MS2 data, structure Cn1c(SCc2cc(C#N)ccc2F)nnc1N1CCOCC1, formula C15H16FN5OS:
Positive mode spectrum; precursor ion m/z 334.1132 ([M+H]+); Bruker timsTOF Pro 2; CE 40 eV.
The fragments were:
143.048=100
155.039=47
142.044=40
167.093=40
200.073=28
170.062=11
171.035=9
169.055=8
CCS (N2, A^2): 173.4
